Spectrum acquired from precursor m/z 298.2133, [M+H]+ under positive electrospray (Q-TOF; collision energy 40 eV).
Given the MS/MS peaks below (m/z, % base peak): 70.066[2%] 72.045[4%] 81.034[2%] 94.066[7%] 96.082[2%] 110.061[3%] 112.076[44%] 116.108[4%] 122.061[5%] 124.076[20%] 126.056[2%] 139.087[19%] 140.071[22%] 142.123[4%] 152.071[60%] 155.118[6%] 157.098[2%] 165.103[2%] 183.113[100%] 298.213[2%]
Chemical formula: C15H27N3O3
Best-matching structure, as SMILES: CN1CCC(C(=O)NCCN2CCOCC2(C)C)CC1=O
